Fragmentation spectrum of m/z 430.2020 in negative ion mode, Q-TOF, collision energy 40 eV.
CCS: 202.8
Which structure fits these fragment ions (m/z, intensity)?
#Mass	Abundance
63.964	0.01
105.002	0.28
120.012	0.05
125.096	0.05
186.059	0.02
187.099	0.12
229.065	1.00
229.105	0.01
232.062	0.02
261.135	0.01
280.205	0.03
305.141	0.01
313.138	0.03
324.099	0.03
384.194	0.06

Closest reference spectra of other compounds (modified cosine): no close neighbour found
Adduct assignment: [M+HCOO]-
Enter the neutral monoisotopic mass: 385.2035
Molecular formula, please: C18H31N3O4S
Major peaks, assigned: 384.194 C18H30N3O4S-; 229.065 C9H13N2O3S-; 125.096 C8H13O-; 120.012 C3H6NO2S-; 105.002 C3H5O2S-
What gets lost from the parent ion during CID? CH2O2 (formic acid from the adduct) to 384.194
Which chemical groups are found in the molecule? sulfonamide; urea; piperidine
Enter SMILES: O=C(NC1CCCN(S(=O)(=O)C2CC2)C1)N1CCCC(OC2CCC2)C1
